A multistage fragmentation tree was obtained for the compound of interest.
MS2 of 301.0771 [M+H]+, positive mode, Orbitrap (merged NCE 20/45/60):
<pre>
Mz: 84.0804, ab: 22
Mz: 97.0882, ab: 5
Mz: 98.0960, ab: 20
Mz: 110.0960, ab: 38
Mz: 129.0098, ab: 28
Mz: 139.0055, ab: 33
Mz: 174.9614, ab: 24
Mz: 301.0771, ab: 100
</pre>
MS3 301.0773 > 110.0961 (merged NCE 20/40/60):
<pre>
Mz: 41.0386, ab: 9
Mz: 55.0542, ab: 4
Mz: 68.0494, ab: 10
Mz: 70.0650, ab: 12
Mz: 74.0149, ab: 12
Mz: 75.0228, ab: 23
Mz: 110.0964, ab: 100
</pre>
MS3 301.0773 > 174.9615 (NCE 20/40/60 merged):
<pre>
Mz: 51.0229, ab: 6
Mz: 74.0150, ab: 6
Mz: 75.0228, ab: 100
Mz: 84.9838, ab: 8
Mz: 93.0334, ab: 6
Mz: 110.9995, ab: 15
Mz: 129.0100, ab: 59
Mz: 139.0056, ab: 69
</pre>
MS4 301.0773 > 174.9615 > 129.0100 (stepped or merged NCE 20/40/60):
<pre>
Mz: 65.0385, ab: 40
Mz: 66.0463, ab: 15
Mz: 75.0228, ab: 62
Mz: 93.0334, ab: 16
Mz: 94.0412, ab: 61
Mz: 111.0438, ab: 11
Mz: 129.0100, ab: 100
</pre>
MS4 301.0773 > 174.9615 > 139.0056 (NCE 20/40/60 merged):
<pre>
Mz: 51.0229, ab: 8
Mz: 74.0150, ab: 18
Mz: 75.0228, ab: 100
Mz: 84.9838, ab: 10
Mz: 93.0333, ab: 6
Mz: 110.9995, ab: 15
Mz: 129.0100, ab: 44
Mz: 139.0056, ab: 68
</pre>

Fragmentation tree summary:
C13H18ClN2O2S+ -(C6H6ClNO2S)-> C7H12N+
C13H18ClN2O2S+ -(C7H14N2)-> C6H4ClO2S+
Question: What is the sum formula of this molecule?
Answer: C13H17ClN2O2S
Question: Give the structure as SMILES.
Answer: O=S(=O)(c1cccc(Cl)c1)N1CC(N2CCCC2)C1
